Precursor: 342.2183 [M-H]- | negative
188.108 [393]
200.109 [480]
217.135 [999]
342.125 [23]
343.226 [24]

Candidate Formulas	C20H29N3O2 (-1.2 ppm), C12H31ClFN7O (-2.0 ppm), C16H25N9 (+6.7 ppm), C12H30FN5O5 (+7.2 ppm); 18 CHNOPSFCl formulas within 10 ppm
Formula	C20H29N3O2
Fragments	217.135 C13H17N2O-; 200.109 C13H14NO-; 188.108 C12H14NO-
Groups	amide; urea; benzene ring
Smiles	C(=O)(NCCC(=O)NCC1(c2ccccc2)CC1)NC1CCCCC1
Instrument	Bruker timsTOF Pro 2
Collision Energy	stepped 20/40 eV
Ccs	190.3
